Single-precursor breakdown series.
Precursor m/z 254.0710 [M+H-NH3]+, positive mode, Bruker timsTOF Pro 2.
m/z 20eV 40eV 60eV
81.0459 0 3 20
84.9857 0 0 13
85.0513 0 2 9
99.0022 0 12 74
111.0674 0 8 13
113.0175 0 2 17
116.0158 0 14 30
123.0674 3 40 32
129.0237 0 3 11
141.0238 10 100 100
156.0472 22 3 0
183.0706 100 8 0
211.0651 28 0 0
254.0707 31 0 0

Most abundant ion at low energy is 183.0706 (C7H11N4S+); at high energy it is 141.0238 (C4H5N4S+).
1. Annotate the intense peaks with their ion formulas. 211.0651 C8H11N4OS+, 183.0706 C7H11N4S+, 141.0238 C4H5N4S+, 129.0237 C3H5N4S+, 123.0674 C5H7N4+, 116.0158 C4H6NOS+, 113.0175 C4H5N2S+, 99.0022 C3H3N2S+
2. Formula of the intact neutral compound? C9H14N6O2S
3. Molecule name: (2-{[5-amino-4-(prop-2-en-1-yl)-4H-1,2,4-triazol-3-yl]sulfanyl}propanoyl)urea
4. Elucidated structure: C=CCn1c(N)nnc1SC(C)C(=O)NC(N)=O
